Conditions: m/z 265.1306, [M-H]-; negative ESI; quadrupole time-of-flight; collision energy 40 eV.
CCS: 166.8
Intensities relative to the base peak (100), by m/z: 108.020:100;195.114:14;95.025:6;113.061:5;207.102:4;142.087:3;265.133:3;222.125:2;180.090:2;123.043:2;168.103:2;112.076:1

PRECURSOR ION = C12H17N4O3-
FORMULA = C12H18N4O3
SMILES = CC1(C(=O)Nc2cnn(CC(N)=O)c2)CCCOC1
